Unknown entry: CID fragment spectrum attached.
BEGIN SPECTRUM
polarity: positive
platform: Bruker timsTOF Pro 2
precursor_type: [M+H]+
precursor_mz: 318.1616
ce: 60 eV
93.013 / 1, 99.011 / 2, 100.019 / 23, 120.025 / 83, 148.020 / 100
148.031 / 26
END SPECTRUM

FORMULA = C17H20FN3O2
SMILES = CC(C)C(=O)NC1CCN(C(=O)c2ccc(F)c(C#N)c2)CC1
NAME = N-[1-(3-cyano-4-fluorobenzoyl)piperidin-4-yl]-2-methylpropanamide
